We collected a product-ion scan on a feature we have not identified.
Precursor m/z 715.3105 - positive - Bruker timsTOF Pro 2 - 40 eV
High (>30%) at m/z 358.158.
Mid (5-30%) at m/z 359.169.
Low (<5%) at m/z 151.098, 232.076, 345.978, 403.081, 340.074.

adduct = [2M+H]+
formula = C14H18F3N7O
smiles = Cc1cc(NC(=O)C2Cn3c(C)nnc3CN2C)nn1CC(F)(F)F
